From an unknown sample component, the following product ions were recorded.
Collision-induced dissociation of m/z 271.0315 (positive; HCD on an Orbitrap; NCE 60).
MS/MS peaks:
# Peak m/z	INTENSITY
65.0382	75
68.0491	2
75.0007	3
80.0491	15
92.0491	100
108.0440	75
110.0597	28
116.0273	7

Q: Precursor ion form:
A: [M+H]+
Q: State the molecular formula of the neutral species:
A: C9H10N4O2S2
Q: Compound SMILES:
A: Cc1nnc(NS(=O)(=O)c2ccc(N)cc2)s1
Q: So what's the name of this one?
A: sulfamethizole
